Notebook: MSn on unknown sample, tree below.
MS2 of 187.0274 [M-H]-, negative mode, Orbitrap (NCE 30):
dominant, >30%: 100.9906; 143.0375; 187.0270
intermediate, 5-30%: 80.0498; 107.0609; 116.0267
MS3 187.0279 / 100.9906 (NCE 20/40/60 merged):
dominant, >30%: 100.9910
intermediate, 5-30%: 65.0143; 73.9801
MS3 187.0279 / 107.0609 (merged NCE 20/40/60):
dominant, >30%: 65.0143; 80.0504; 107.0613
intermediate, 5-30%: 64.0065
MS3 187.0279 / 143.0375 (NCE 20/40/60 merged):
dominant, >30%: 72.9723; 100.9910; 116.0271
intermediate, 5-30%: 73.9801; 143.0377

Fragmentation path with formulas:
C7H8ClN2O2-, minus C4H6O2 gives C3H2ClN2-
C7H8ClN2O2-, minus CHClO2 gives C6H7N2-
C7H8ClN2O2-, minus CO2 gives C6H8ClN2-
{"formula": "C7H9ClN2O2", "smiles": "CCC(C(=O)O)n1cc(Cl)cn1", "name": "2-(4-chloro-1H-pyrazol-1-yl)butanoic acid"}
